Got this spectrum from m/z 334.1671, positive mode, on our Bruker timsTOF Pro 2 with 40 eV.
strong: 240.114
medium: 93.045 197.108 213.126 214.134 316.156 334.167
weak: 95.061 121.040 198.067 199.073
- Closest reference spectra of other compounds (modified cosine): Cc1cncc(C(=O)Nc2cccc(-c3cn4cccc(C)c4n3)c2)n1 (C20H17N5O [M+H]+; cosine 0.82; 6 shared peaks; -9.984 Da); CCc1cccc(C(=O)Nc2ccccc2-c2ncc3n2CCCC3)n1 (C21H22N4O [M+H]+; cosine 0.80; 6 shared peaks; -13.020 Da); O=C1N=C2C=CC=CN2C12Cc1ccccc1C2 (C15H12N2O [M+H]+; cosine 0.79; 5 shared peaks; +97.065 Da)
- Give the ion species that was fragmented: [M+H]+
- Identify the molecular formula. C19H19N5O
- Parent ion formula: C19H20N5O+
- Identify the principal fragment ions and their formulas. 316.156 C19H18N5+; 240.114 C14H14N3O+; 214.134 C13H16N3+; 197.108 C13H13N2+; 93.045 C5H5N2+
- Structure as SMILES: Cc1cnc(C(=O)Nc2cccc(-c3cn4c(n3)CCCC4)c2)cn1
